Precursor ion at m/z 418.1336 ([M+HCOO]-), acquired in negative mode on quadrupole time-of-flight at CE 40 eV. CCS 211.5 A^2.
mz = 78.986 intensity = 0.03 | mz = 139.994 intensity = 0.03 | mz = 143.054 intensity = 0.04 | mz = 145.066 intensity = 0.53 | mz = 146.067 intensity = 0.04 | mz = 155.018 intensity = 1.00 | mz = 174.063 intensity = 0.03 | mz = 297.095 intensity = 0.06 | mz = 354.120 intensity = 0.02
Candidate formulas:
C18H17F2N5O2 (+1.0 ppm), C20H23NO4S (+1.7 ppm), C11H24ClN5O7 (-2.8 ppm); 89 CHNOPSFCl formulas within 10 ppm
Give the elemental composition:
C20H23NO4S
Fragmentation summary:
155.018 C7H7O2S-, 145.066 C10H9O-, 143.054 C7H11OS-, 78.986 CH3O2S-
What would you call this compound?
2-hydroxy-N-[(4-methanesulfonylphenyl)methyl]-N-methyl-1,2,3,4-tetrahydronaphthalene-2-carboxamide
Proposed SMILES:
CN(Cc1ccc(S(C)(=O)=O)cc1)C(=O)C1(O)CCc2ccccc2C1
